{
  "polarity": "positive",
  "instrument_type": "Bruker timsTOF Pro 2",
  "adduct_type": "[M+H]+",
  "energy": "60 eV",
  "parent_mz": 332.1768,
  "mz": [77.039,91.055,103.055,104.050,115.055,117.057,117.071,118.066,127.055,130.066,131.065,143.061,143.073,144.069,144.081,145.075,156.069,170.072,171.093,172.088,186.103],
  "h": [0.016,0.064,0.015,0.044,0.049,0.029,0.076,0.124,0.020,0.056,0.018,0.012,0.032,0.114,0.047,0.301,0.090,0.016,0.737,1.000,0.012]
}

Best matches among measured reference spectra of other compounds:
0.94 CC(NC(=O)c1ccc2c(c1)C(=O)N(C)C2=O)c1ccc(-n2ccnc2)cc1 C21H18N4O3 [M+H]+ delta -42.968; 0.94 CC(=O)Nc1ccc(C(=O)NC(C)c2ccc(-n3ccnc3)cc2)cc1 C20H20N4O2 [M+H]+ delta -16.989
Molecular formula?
C21H21N3O
Exercise: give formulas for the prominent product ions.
172.088 C10H10N3+; 171.093 C11H11N2+; 145.075 C9H9N2+; 144.069 C9H8N2+; 118.066 C8H8N+
Diagnostic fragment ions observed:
91.055 = benzyl/tropylium
Annotation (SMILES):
c1cc2c(cc1C(=O)NC(C)c1ccc(-n3ccnc3)cc1)CCC2
Proper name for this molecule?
N-{1-[4-(1H-imidazol-1-yl)phenyl]ethyl}-2,3-dihydro-1H-indene-5-carboxamide
